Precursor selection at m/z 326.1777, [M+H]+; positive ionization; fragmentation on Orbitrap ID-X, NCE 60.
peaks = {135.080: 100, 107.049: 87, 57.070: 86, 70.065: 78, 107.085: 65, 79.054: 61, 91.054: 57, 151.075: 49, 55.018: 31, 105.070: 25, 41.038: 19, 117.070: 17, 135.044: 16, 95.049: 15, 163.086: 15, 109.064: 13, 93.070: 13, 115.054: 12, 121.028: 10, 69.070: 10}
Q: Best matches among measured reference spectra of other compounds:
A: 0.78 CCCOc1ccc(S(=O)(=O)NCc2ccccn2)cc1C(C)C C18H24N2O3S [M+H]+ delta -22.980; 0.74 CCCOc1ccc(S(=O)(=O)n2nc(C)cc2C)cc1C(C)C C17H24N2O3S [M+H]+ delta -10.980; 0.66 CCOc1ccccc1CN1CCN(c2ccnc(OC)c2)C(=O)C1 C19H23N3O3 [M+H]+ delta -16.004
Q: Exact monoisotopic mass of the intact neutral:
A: 325.1712
Q: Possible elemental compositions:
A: C12H28ClN5OS (+0.4 ppm), C10H21F6N5 (+0.9 ppm), C14H25F2NO5 (+1.1 ppm), C17H27NO3S (-2.3 ppm), C10H24FN7O2S (+2.5 ppm); 11 CHNOPSFCl formulas within 5 ppm
Q: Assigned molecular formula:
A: C17H27NO3S
Q: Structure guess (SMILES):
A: CCCCOc1ccc(S(=O)(=O)N2CCCC2)cc1C(C)C
